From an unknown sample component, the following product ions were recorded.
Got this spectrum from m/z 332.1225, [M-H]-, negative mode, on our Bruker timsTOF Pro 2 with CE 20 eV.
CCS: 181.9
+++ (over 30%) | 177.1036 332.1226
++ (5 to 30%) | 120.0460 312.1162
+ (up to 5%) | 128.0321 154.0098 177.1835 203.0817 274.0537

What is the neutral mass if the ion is [M-H]-? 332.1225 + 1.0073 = 333.1298 Da.
formula_candidates=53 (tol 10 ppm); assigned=C17H17F2N3O2; error=+2.7 ppm; rdbe=10
Main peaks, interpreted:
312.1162 C17H15FN3O2-, loss of hydrogen fluoride (FH)
177.1036 C10H13N2O-, loss of C7H3F2NO
120.0460 C7H6NO-, loss of C10H10F2N2O
Correct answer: O=C(Nc1ccc(F)cc1F)N1CCN(c2cccc(O)c2)CC1 with formula C17H17F2N3O2
